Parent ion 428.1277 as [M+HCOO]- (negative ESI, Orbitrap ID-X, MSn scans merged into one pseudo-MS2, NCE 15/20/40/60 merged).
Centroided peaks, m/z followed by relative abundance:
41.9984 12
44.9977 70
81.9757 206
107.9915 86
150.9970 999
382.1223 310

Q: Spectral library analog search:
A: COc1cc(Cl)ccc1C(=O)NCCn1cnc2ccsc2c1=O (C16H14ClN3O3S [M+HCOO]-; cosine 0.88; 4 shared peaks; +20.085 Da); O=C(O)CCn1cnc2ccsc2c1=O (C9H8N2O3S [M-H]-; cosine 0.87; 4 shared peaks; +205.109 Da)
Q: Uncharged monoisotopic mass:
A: 383.1304
Q: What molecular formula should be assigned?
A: C20H21N3O3S
Q: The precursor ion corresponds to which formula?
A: C21H22N3O5S-
Q: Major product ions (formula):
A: 382.1223 C20H20N3O3S-; 150.9970 C6H3N2OS-
Q: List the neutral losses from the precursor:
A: CH2O2 (formic acid from the adduct) to 382.1223
Q: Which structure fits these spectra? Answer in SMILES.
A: O=C(NCCn1cnc2ccsc2c1=O)C1(c2ccccc2)CCOCC1
